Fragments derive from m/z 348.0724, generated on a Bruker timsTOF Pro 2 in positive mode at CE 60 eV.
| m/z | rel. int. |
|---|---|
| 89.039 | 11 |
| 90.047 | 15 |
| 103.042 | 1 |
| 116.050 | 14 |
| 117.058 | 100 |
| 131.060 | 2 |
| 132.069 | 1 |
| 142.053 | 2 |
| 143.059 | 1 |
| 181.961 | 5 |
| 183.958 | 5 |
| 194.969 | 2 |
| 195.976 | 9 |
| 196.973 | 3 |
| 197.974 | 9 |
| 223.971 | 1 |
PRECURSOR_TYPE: [M+H]+. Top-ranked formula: C16H18BrN3O. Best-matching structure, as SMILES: Brc1cncc(C2(c3nc(C4CCCCC4)no3)CC2)c1.
